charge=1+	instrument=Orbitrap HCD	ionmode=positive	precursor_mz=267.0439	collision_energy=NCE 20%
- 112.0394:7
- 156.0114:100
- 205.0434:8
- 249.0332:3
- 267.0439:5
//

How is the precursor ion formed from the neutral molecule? [M+H]+. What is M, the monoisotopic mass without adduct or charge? 266.0361. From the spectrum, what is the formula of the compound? C11H10N2O4S. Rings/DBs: 8. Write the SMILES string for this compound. O=C(O)c1csc(CCNC(=O)c2ccco2)n1.
